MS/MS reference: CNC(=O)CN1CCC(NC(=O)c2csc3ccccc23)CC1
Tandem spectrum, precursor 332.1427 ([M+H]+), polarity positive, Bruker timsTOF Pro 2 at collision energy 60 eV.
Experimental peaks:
# low abundance
135.0066
# less abundant
96.0811 [C6H10N+]
# abundant
89.0390, 133.0113 [C8H5S+], 161.0062 [C9H5OS+]
Collision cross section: 182.2
